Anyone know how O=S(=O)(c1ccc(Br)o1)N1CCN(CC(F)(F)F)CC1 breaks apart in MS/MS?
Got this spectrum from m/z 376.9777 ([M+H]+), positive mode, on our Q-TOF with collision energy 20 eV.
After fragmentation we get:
masses <- c(126.0529, 148.0813, 165.0639, 167.0795, 231.0413, 234.0980, 313.0163, 376.9779)
heights <- c(3, 6, 31, 100, 92, 5, 4, 71)
assignment <- c("C4H7F3N+", "C6H10F2N2+", "C6H8F3N2+", "C6H10F3N2+", "C6H10F3N2O2S+", NA, NA, "C10H13BrF3N2O3S+")
CCS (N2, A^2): 168.5
